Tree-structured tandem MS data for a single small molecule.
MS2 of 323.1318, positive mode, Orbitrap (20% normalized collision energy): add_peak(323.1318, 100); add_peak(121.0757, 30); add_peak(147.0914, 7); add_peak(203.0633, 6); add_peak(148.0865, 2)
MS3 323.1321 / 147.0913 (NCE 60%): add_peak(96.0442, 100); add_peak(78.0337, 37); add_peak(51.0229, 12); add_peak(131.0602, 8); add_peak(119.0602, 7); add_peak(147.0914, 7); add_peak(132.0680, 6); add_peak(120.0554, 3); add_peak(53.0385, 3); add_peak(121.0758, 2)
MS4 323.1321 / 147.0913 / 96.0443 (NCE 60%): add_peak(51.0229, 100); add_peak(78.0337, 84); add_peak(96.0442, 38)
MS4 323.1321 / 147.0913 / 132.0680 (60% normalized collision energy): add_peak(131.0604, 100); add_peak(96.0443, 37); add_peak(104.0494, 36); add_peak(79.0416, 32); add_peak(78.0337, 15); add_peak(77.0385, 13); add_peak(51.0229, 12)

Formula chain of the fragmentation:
C18H19N4S+, minus C9H8N2S gives C9H11N2+, minus CH3 gives C8H8N2+
What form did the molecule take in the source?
[M+H]+
From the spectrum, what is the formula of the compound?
C18H18N4S
Resolved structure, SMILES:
c1ccc(-c2csc(N3CCN(c4ccccn4)CC3)n2)cc1
